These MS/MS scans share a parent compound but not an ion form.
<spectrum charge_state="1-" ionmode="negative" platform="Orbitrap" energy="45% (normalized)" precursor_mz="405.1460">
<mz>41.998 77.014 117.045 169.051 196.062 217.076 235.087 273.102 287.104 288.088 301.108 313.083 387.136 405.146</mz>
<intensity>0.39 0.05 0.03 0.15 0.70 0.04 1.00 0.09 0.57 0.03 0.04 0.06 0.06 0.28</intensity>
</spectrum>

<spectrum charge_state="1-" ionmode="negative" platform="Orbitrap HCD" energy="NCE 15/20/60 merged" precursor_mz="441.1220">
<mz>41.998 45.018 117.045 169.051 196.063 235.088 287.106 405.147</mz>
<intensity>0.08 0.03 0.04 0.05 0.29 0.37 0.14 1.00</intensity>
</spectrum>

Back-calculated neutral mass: 406.1533 from 405.1460 as [M-H]-, 406.1526 from 441.1220 as [M+Cl]-.
Formula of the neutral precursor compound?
C24H18N6O
Major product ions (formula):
from the [M-H]- precursor, 387.136 C24H15N6-; 313.083 C17H9N6O-; 287.104 C16H11N6-; 196.062 C10H6N5-; 41.998 CNO-
Translate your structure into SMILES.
Cc1ccccc1C(=O)Nc1ccc(-c2ccc3nnc(-c4ccccn4)n3n2)cc1
